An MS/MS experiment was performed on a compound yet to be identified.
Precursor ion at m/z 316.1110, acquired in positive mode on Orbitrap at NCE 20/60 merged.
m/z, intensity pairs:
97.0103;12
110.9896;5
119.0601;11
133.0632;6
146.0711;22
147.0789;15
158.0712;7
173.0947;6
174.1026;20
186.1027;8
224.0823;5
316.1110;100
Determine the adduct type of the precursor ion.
[M+H]+
Give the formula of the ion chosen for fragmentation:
C16H18N3O2S+
What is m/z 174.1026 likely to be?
C10H12N3+
Molecular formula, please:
C16H17N3O2S
Which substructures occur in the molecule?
ketone, alcohol, benzene ring, thiophene, imidazole
Proposed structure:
O=C(Cn1c(NCCCO)nc2ccccc21)c1cccs1
